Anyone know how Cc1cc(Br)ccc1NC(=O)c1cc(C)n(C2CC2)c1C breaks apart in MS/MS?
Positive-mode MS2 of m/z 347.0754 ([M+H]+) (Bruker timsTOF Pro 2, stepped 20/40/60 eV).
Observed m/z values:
67.055: 6.7
77.040: 13.3
94.068: 7.5
106.067: 6.7
121.054: 7.0
122.062: 6.7
136.113: 100.0
162.093: 57.6
347.072: 26.7
